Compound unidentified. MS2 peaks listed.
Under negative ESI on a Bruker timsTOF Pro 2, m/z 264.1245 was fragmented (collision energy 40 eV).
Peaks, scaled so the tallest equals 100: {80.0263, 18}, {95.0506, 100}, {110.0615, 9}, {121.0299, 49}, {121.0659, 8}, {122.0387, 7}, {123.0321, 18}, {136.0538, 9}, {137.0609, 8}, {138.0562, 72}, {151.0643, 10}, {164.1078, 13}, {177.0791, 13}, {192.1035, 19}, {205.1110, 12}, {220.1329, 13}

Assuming [M-H]-, what neutral mass results? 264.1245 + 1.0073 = 265.1318 Da.
At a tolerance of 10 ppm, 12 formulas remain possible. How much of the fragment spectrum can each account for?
C7H19N7O2S -1.2 ppm, 75%
C14H19NO4 +1.4 ppm, 98%
C8H20N5O3P +5.3 ppm, 79%
C7H16FN7O3 +7.2 ppm, 87%
C12H16FN5O -8.0 ppm, 77%
Top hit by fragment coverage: C14H19NO4 [+1.4 ppm, RDBE 6]
What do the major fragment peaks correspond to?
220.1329 C13H18NO2-, loss of carbon dioxide (CO2)
192.1035 C11H14NO2-, loss of C3H4O2
177.0791 C10H11NO2-, loss of C4H7O2
164.1078 C10H14NO-, loss of C4H4O3
138.0562 C7H8NO2-, loss of C7H10O2
123.0321 C6H5NO2-, loss of C8H13O2
121.0299 C7H5O2-, loss of C7H13NO2
95.0506 C6H7O-, loss of C8H11NO3
80.0263 C5H4O-, loss of C9H14NO3
Fragmentation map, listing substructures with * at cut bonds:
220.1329 *CC1CCN(C(=O)c2ccoc2CC)CC1
177.0791 *c1occc1C(=O)N1CCC(*)CC1
138.0562 *N(*)C(=O)c1ccoc1CC
121.0299 *C(=O)c1ccoc1CC
Spectrum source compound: c1cc(C(=O)N2CCC(CC(=O)O)CC2)c(CC)o1, C14H19NO4.
